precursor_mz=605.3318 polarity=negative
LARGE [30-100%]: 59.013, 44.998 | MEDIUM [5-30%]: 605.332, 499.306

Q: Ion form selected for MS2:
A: [M+HCOO]-
Q: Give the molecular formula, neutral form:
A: C32H48O8
Q: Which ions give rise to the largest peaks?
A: 499.306 C30H43O6-; 59.013 C2H3O2-; 44.998 CHO2-
Q: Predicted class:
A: Lipids and lipid-like molecules / Steroids and steroid derivatives
Q: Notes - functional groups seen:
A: ester, ketone, alcohol, steroid-type tetracycle
Q: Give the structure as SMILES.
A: CC(=O)OC(C)(C)C=CC(=O)C(C)(O)C1C(O)CC2(C)C3CC=C4C(CC(O)C(O)C4(C)C)C3(C)C(=O)CC12C
Q: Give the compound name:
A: CUCURBITACIN Q1
Q: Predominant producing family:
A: Elaeocarpaceae
Q: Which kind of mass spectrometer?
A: Orbitrap ID-X
Q: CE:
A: 20% (normalized)
